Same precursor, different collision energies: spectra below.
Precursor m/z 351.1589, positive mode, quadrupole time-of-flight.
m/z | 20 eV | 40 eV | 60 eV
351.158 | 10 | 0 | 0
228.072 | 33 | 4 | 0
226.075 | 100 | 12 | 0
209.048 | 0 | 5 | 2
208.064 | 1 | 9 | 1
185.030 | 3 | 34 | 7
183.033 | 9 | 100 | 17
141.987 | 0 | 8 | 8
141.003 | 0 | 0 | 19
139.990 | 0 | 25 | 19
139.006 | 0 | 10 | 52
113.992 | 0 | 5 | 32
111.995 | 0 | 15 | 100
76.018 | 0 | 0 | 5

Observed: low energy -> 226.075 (C10H13ClN3O+) base peak; high energy -> 111.995 (C5H3ClN+) base peak.
So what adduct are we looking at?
[M+H]+
Identify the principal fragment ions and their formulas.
226.075 C10H13ClN3O+; 183.033 C8H8ClN2O+; 139.990 C6H3ClNO+; 139.006 C6H4ClN2+; 111.995 C5H3ClN+
Based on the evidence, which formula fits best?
C17H23ClN4O2
Candidate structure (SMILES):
O=C(NC1CCCCC1)N1CCN(C(=O)c2cc(Cl)ccn2)CC1
Name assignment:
4-(4-chloropyridine-2-carbonyl)-N-cyclohexylpiperazine-1-carboxamide
